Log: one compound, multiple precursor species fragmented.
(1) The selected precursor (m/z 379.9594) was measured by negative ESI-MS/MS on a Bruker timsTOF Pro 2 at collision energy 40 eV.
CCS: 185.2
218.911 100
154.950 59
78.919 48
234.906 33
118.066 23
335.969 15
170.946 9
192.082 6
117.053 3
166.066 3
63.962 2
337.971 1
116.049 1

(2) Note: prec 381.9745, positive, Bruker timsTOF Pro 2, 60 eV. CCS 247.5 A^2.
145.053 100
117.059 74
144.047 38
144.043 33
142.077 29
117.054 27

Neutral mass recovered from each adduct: 380.9667 from 379.9594 as [M-H]-; 380.9672 from 381.9745 as [M+H]+.
1. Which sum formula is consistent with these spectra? C15H12BrNO4S
2. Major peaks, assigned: from the [M-H]- precursor, 335.969 C14H11BrNO2S-, 218.911 C6H4BrO2S-, 154.950 C6H4Br-, 118.066 C8H8N-, 78.919 Br-
3. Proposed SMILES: c1cc(S(=O)(=O)N2CCc3cccc(C(=O)O)c32)ccc1Br
